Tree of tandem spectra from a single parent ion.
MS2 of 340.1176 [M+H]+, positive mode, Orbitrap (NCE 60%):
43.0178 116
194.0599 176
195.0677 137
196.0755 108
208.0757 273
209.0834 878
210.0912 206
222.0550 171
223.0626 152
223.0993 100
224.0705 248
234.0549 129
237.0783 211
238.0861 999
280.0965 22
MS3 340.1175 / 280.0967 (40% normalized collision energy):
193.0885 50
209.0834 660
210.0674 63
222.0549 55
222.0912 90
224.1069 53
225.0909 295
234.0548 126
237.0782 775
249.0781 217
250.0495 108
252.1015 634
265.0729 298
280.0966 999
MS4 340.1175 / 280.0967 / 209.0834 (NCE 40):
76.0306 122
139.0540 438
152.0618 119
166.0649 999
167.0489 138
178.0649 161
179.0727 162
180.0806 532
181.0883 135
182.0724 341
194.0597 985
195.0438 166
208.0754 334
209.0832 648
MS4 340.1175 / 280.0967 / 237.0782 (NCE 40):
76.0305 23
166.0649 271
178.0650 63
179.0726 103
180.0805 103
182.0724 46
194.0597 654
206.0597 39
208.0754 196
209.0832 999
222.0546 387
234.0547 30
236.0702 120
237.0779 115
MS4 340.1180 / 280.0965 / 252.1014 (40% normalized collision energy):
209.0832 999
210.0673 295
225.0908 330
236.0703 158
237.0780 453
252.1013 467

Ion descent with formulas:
C19H18NO5+, minus C2H4O2 gives C17H14NO3+, minus C2H3O gives C15H11NO2+
C19H18NO5+, minus C2H4O2 gives C17H14NO3+, minus CO gives C16H14NO2+
{"formula": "C19H17NO5", "class": "Benzenoids > Phenol ethers > Anisoles", "smiles": "COc1ccc(-c2noc(CC(=O)O)c2-c2ccc(OC)cc2)cc1", "name": "mofezolac"}
